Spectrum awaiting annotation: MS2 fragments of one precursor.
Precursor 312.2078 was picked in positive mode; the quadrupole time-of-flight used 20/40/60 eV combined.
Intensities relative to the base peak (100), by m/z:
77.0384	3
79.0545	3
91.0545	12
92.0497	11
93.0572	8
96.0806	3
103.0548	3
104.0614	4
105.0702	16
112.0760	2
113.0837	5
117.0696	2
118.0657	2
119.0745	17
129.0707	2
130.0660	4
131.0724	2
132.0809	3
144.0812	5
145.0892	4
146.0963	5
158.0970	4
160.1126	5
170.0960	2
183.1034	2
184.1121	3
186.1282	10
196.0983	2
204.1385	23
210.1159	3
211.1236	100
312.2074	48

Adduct [M+H]+ -> M = 312.2078 - 1.0073 = 311.2005 Da
15 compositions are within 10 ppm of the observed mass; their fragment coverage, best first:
C19H25N3O +2.4 ppm, 94%
C12H22FN9 +7.4 ppm, 90%
C17H30NO2P -2.9 ppm, 81%
C9H23F2N9O +3.7 ppm, 75%
C18H30ClNO -3.4 ppm, 63%
Fragment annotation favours C19H25N3O, with a +2.4 ppm error and RDBE of 9.
Top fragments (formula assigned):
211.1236 C14H15N2+, loss of C5H11NO
204.1385 C13H18NO+, loss of C6H8N2
119.0745 C8H9N+, loss of C11H17N2O
105.0702 C8H9+, loss of C11H17N3O
91.0545 C7H7+, loss of C12H19N3O; benzyl/tropylium
Answer: C19H25N3O, Cc1cccc(NCc2ccc(CN3CCC(O)CC3)cc2)n1
